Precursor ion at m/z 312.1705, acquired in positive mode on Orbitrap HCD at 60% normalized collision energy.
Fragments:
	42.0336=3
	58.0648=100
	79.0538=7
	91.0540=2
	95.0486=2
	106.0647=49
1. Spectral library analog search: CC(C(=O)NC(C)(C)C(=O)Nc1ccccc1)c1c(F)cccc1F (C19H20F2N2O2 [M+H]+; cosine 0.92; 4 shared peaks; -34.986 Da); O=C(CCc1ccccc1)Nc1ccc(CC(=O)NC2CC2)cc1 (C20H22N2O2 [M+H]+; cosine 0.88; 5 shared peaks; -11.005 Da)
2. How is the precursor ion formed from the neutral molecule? [M]+
3. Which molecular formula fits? C18H22N3O2+
4. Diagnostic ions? 58.0648 = dimethyliminium
5. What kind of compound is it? Amino acids, peptides, and analogues
6. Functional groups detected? amide; quaternary ammonium; benzene ring
7. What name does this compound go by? Carcainium
8. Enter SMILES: C[N+](C)(CC(=O)Nc1ccccc1)CC(=O)Nc1ccccc1
